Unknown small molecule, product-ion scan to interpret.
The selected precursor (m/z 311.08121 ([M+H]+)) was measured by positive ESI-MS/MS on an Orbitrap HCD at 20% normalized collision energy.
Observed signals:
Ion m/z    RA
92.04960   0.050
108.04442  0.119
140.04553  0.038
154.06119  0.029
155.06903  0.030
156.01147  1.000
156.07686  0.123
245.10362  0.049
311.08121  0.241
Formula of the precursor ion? C12H15N4O4S+
Which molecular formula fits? C12H14N4O4S
What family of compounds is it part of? Benzenesulfonamides
Functional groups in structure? methoxy, aniline nitrogen, sulfonamide, benzene ring, pyrimidine
Connectivity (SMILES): COc1ncnc(NS(=O)(=O)c2ccc(N)cc2)c1OC
Q: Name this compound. Sulfadoxine
